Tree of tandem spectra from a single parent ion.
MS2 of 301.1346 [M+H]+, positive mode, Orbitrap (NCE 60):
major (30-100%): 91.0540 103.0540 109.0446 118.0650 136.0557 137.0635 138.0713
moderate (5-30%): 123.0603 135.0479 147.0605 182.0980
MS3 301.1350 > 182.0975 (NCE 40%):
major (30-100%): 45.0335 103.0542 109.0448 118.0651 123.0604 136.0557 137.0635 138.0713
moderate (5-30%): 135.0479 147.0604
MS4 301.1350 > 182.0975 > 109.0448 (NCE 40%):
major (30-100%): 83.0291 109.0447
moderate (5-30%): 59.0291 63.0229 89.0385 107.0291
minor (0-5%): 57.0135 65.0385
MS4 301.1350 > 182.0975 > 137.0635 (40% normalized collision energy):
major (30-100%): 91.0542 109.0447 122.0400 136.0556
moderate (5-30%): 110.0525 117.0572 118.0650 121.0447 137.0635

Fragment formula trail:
C17H18FN2O2+ -(C7H5NO)-> C10H13FNO+ -(C3H7NO)-> C7H6F+
C17H18FN2O2+ -(C7H5NO)-> C10H13FNO+ -(C2H5O)-> C8H8FN+
Which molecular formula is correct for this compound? C17H17FN2O2. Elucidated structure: O=C(Nc1ccccc1)N1CCOC(c2ccc(F)cc2)C1.
